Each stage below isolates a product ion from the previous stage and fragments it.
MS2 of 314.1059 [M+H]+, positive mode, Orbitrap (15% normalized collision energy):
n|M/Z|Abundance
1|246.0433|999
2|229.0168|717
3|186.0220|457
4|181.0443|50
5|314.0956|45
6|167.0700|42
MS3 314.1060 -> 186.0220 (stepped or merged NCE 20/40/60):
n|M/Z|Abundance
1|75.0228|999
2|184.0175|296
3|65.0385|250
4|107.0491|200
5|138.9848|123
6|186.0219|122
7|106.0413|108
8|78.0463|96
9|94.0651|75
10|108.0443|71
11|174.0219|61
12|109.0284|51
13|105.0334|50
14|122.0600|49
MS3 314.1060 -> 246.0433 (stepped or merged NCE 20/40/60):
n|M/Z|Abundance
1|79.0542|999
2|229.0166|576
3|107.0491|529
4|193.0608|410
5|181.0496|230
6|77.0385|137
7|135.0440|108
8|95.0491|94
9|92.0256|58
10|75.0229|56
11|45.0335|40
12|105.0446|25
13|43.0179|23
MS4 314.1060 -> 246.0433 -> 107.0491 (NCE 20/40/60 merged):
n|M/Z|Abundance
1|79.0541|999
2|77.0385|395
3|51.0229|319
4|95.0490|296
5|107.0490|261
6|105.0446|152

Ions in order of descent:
C14H20NO5S+ -(C7H12O2)-> C7H8NO3S+
C14H20NO5S+ -(C5H8)-> C9H12NO5S+ -(C2H5NO4S)-> C7H7O+
{"formula": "C14H19NO5S", "name": "methyl {4-[(cyclopentylamino)sulfonyl]phenoxy}acetate", "smiles": "COC(=O)COc1ccc(S(=O)(=O)NC2CCCC2)cc1"}
